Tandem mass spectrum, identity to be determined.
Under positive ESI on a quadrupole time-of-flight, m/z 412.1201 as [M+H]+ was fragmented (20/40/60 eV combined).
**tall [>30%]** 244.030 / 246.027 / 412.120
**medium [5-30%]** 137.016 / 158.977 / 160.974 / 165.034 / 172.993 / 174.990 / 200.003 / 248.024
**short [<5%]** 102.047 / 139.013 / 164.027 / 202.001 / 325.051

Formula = C19H23Cl2N3O3
Smiles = O=C(NC1CCN(C2CC2)C1=O)C(c1cc(Cl)cc(Cl)c1)N1CCOCC1
